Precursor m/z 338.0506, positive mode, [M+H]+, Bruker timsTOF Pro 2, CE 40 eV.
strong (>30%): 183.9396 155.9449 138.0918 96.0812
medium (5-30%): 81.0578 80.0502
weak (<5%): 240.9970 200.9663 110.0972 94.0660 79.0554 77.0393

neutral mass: 337.0426
precursor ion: C14H17BrN3O2+
fragments: 183.9396 C6H3BrNO+; 155.9449 C5H3BrN+; 138.0918 C8H12NO+; 96.0812 C6H10N+; 80.0502 C5H6N+
formula: C14H16BrN3O2
rdbe: 8
groups: amide, pyridine, aryl bromide
smiles: Cc1noc(C)c1C(C)(C)NC(=O)c1ccc(Br)cn1
name: 5-bromo-N-[2-(3,5-dimethyl-1,2-oxazol-4-yl)propan-2-yl]pyridine-2-carboxamide
